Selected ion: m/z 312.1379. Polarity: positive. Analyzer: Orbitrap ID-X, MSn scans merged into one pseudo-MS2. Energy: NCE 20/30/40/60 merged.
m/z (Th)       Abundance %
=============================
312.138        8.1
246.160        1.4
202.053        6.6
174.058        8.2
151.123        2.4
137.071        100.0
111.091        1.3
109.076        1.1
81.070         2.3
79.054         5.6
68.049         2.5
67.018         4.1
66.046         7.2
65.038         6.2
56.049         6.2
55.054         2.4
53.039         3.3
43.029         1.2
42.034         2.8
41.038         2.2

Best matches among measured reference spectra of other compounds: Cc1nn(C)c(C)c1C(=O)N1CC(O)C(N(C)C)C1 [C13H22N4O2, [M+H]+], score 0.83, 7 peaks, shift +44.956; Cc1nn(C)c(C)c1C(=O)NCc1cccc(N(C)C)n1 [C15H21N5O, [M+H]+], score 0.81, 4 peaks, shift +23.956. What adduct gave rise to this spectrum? [M+H]+. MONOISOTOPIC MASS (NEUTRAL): 311.1304. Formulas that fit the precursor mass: C14H18F5NO (-0.7 ppm), C14H21N3O3S (+0.8 ppm), C12H23F2N3S2 (+1.5 ppm), C8H22N7O2PS (+4.2 ppm), C19H18FNO2 (-4.9 ppm); 18 CHNOPSFCl formulas within 5 ppm. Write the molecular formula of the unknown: C14H21N3O3S. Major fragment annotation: 202.053 C8H12NO3S+, 174.058 C7H12NO2S+, 137.071 C7H9N2O+, 79.054 C6H7+, 67.018 C4H3O+, 66.046 C5H6+, 65.038 C5H5+, 56.049 C3H6N+. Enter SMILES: C=CCN(C(=O)c1c(C)nn(C)c1C)C1CCS(=O)(=O)C1.
